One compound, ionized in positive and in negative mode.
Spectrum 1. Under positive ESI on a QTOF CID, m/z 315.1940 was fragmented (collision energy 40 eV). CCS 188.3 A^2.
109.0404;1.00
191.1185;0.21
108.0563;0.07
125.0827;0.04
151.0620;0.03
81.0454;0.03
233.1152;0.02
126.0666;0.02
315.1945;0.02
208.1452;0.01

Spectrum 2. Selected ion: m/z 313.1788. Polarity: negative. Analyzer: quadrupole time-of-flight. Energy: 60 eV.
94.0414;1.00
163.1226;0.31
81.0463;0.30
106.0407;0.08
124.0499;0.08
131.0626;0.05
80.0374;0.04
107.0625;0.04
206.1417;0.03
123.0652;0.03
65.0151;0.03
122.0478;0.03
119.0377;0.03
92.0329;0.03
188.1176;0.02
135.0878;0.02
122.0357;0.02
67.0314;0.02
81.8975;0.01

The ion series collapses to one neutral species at 314.1867 from 315.1940 as [M+H]+, 314.1861 from 313.1788 as [M-H]-.
Formula	C16H22N6O
Fragments	from the [M+H]+ precursor, 191.1185 C11H15N2O+, 151.0620 C6H7N4O+, 125.0827 C5H9N4+, 109.0404 C5H5N2O+, 108.0563 C5H6N3+
Smiles	Cc1c(C(=O)NCc2cncnc2N)cnn1C1CCCCC1
Name	N-[(4-aminopyrimidin-5-yl)methyl]-1-cyclohexyl-5-methyl-1H-pyrazole-4-carboxamide
